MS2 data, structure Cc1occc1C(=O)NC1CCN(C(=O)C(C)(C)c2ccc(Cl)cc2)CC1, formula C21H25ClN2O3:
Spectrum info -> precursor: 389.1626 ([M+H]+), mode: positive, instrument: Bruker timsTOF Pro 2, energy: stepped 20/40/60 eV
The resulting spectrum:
strong [above 30% of base peak] | 125.016; 153.047; 389.163
medium [5-30%] | 109.029; 209.129
weak [below 5%] | 84.081
Collision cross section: 190.1
